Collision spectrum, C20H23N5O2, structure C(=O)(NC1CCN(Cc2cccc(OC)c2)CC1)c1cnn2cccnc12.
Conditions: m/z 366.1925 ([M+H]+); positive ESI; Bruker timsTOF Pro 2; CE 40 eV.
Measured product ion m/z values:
121.0652 999
146.0353 592
204.1390 128
91.0542 77
145.0508 55
82.0652 26
229.1089 25
77.0385 23
